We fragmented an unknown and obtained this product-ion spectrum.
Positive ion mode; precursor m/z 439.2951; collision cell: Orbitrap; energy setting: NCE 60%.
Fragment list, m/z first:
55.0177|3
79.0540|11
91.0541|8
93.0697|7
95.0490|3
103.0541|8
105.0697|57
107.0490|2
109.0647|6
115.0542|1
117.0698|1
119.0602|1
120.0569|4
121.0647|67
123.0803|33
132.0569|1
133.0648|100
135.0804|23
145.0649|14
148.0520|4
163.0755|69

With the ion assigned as [M+H]+, the free molecule has mass 439.2951 - 1.0073 = 438.2878.
Accurate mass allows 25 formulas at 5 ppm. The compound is C27H38N2O3 (-1.0 ppm, 10 rings plus double bonds).
Fragment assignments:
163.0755 C10H11O2+, loss of C17H28N2O
145.0649 C10H9O+, loss of C17H30N2O2
135.0804 C9H11O+, loss of C18H28N2O2
133.0648 C9H9O+, loss of C18H30N2O2
123.0803 C8H11O+, loss of C19H28N2O2
121.0647 C8H9O+, loss of C19H30N2O2
105.0697 C8H9+, loss of C19H30N2O3
91.0541 C7H7+, loss of C20H32N2O3; benzyl/tropylium
79.0540 C6H7+, loss of C21H32N2O3
Product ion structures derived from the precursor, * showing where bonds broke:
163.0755 *C(=O)c1cccc(OC)c1CC
135.0804 *c1cccc(OC)c1CC
133.0648 *C(=O)c1cc(C)cc(C)c1
105.0697 *c1cc(C)cc(C)c1
Everything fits Veledimex, C27H38N2O3, SMILES CCCC(N(NC(=O)c1cccc(OC)c1CC)C(=O)c1cc(C)cc(C)c1)C(C)(C)C.
Which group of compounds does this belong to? Benzene and substituted derivatives / Benzoic acids and derivatives
